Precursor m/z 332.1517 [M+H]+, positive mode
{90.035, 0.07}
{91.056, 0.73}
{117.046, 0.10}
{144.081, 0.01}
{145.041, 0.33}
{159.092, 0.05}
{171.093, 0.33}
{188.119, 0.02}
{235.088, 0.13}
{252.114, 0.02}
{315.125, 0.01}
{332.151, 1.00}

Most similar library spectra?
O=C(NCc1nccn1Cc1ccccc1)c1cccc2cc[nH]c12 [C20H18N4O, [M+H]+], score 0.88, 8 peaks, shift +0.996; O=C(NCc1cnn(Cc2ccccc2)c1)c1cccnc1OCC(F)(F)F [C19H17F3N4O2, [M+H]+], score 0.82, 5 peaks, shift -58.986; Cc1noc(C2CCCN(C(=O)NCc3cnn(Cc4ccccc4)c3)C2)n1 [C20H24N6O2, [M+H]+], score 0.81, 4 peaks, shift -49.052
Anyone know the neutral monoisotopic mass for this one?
331.1433
Candidate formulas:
C13H27F2NO2S2 (-2.1 ppm), C11H21F4N5S (-2.9 ppm), C19H17N5O (+3.4 ppm); 41 CHNOPSFCl formulas within 10 ppm
So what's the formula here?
C19H17N5O
Report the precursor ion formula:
C19H18N5O+
Top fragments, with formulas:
171.093 C11H11N2+; 145.041 C8H5N2O+; 91.056 C7H7+
Groups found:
amide, benzene ring, imidazole, pyrazole
Elucidated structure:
n1ccn(Cc2ccccc2)c1CNC(=O)c1cccc2cn[nH]c12
Instrument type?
Bruker timsTOF Pro 2
Which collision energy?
20/40/60 eV combined
